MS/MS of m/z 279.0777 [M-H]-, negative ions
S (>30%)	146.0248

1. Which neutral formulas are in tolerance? C7H14FN6O3P (+0.3 ppm), C16H12N2O3 (+0.7 ppm), C9H9FN8O2 (+6.2 ppm), C9H17N2O6P (+9.1 ppm); 36 CHNOPSFCl formulas within 10 ppm
2. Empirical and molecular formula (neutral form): C16H12N2O3
3. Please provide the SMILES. c1(-c2ccccc2C(=O)O)nnc(-c2cccc(C)c2)o1
4. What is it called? 2-[5-(3-methylphenyl)-1,3,4-oxadiazol-2-yl]benzoic acid
5. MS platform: Bruker timsTOF Pro 2
6. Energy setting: 40 eV
7. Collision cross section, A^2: 170.6
